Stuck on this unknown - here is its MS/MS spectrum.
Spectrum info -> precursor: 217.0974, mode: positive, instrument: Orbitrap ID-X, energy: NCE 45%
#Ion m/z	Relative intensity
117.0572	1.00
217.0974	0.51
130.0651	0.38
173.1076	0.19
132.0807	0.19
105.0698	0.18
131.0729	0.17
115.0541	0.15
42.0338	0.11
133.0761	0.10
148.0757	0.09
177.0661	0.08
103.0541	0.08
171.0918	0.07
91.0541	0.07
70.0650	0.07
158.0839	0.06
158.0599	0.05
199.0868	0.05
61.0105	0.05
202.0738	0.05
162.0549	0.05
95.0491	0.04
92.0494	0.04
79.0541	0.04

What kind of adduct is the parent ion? [M+H]+. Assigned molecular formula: C12H12N2O2. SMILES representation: Cc1cc(C)n(-c2ccc(C(=O)O)cc2)n1.
